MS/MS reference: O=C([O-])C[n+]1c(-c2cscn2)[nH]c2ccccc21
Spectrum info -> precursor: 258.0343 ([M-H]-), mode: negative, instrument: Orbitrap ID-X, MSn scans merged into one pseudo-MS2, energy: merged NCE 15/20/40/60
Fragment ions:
intense (above 30% of base peak): 57.9755 172.0097 187.0331 214.0438
moderate (5-30%): 56.9802 81.9755 143.0612 153.0455 154.0533 155.0611 180.0563 181.0642 186.0253 258.0334
faint (below 5%): 69.9755 91.0300 117.0457 141.0456 142.0408 182.0719
